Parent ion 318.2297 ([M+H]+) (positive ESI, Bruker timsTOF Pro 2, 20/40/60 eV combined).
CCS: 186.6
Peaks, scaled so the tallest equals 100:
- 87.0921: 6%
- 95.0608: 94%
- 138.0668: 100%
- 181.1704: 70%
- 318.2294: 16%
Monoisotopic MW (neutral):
317.2216
Peak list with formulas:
181.1704 C11H21N2+, 138.0668 C6H8N3O+, 95.0608 C5H7N2+
Peak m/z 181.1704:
C11H21N2+
Molecular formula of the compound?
C17H27N5O
Identify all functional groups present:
tertiary amine, urea, piperazine, imidazole
Propose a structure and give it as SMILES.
Cn1ccnc1CNC(=O)N1CCN(C2CC3CCC2C3)CC1
